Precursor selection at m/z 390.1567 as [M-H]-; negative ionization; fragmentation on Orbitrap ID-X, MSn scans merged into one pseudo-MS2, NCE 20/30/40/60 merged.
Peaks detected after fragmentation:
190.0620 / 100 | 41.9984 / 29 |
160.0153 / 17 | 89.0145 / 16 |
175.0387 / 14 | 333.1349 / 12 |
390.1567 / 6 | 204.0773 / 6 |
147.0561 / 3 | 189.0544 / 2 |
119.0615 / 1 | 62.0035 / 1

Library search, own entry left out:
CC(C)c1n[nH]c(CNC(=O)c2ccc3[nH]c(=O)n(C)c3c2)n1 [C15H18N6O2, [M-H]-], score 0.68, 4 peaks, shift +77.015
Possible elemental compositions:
C11H27F2N7O2S2 (+1.0 ppm), C21H21N5O3 (-1.2 ppm), C18H27F2NO4S (+2.8 ppm), C15H32Cl2FN3OS (+3.2 ppm), C14H27F2NO9 (-3.6 ppm); 50 CHNOPSFCl formulas within 5 ppm
Candidate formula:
C21H21N5O3
Substructure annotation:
amide; benzene ring; pyridine; indole; pyrimidine
Please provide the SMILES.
Cc1cc(C(=O)NCCc2c[nH]c3ccccc23)c2c(=O)n(C)c(=O)n(C)c2n1
Chemical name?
N-[2-(1H-INDOL-3-YL)ETHYL]-1,3,7-TRIMETHYL-2,4-DIOXO-1H,2H,3H,4H-PYRIDO[2,3-D]PYRIMIDINE-5-CARBOXAMIDE
